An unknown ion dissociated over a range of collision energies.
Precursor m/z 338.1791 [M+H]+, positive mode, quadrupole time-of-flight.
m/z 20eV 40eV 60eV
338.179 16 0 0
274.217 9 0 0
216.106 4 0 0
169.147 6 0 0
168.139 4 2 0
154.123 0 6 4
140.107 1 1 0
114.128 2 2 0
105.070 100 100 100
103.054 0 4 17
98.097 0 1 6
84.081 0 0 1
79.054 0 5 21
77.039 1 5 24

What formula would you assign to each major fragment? 105.070 C8H9+; 103.054 C8H7+; 79.054 C6H7+; 77.039 C6H5+. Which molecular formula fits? C18H27NO3S. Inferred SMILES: Cc1ccccc1CS(=O)(=O)C(C)C(=O)N1CC(C)CC(C)C1.
